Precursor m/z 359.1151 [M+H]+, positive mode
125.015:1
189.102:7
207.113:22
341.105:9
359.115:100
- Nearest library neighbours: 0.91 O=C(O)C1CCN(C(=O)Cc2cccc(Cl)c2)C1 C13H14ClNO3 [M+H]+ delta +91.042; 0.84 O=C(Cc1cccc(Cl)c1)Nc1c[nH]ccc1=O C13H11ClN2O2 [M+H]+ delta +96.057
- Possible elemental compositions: C17H21ClF2N2S (-1.1 ppm), C19H19ClN2O3 (-1.7 ppm), C13H19F4N2O3P (+2.5 ppm), C15H20FN2O5P (-4.4 ppm), C12H24ClN2O6P (+5.0 ppm); 54 CHNOPSFCl formulas within 5 ppm
- From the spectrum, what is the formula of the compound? C19H19ClN2O3
- Which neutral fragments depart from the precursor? H2O (water) to 341.105
- Identify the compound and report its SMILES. c1cc(OC)c(N2CCCC2=O)cc1NC(=O)Cc1ccc(Cl)cc1
- Instrument: Orbitrap ID-X
- Collision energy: 20% (normalized)
